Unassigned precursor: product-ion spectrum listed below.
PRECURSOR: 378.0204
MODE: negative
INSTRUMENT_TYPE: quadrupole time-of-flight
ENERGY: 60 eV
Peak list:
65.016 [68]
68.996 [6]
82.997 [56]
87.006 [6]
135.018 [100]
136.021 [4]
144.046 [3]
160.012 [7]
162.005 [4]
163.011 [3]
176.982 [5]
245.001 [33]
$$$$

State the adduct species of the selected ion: [M-H]-. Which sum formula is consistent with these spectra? C13H12F3N3O3S2. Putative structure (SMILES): CC1CC(NC(=O)c2cc(C(F)(F)F)n[nH]2)c2ccsc2S1(=O)=O.
